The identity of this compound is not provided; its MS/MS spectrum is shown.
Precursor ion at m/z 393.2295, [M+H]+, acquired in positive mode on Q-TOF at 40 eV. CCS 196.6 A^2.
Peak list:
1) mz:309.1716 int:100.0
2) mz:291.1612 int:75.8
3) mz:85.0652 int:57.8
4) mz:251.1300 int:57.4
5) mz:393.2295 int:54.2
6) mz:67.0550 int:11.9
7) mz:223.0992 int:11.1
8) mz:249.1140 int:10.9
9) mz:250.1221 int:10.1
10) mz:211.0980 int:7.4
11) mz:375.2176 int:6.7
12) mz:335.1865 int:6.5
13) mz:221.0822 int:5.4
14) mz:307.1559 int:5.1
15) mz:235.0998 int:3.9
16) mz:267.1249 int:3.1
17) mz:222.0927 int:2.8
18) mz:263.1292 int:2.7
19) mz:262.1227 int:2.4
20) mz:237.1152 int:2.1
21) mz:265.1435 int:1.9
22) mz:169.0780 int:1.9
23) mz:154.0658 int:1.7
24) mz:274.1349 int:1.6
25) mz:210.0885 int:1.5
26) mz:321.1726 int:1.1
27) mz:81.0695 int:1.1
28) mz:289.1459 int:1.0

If [M+H]+ is correct, the neutral compound is 393.2295 - 1.0073 = 392.2222 Da.
Accurate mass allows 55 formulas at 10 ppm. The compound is C23H28N4O2 (+2.5 ppm, 12 rings plus double bonds).
Consistent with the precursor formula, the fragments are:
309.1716 C18H21N4O+, loss of C5H8O
291.1612 C18H19N4+, loss of C5H10O2
251.1300 C15H15N4+, loss of C8H14O2
249.1140 C15H13N4+, loss of C8H16O2
223.0992 C13H11N4+, loss of C10H18O2
85.0652 C5H9O+, loss of C18H20N4O
67.0550 C5H7+, loss of C18H22N4O2
Formula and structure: C23H28N4O2; CC1CN(c2nnc(-c3cccc4ccccc34)n2CC2CCCO2)CC(C)O1
